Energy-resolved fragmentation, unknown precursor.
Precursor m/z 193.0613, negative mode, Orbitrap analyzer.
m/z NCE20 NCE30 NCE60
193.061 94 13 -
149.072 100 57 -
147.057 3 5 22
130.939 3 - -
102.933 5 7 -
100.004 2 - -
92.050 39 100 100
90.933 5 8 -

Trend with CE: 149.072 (C8H9N2O-) dominant early, 92.050 (C6H6N-) dominant late.
1. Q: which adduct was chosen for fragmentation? [M-H]-
2. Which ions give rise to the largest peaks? 149.072 C8H9N2O-; 147.057 C8H7N2O-; 92.050 C6H6N-
3. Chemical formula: C9H10N2O3
4. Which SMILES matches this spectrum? C(NC(=O)c1ccc(N)cc1)C(=O)O
5. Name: 4-Aminohippuric acid
6. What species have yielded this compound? Daphnia magna
